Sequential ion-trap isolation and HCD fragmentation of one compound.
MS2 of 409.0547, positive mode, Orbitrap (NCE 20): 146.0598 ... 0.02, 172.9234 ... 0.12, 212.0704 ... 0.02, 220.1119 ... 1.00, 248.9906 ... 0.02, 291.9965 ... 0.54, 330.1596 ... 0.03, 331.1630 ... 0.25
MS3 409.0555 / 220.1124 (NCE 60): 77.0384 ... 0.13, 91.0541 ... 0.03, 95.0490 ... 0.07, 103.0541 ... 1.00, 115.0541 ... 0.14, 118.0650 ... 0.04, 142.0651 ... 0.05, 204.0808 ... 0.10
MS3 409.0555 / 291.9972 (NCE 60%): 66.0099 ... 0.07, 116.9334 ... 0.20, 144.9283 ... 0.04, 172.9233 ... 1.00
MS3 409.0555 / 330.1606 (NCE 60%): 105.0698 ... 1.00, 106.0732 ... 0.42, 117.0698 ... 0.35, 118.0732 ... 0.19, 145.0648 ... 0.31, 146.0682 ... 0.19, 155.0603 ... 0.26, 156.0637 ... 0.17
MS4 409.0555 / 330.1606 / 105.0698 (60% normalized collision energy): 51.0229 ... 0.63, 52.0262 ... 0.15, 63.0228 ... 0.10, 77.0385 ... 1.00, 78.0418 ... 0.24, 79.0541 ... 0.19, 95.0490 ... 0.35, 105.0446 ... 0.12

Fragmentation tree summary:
C21H18BrN2O2+, minus C5H4BrNO2 gives C16H14N+
C21H18BrN2O2+, minus C8H7N gives C13H11BrNO2+
Adduct: [M+H]+
Formula: C21H17BrN2O2
Smiles: O=C(NCC(c1ccccc1)c1c[nH]c2ccccc12)c1ccc(Br)o1
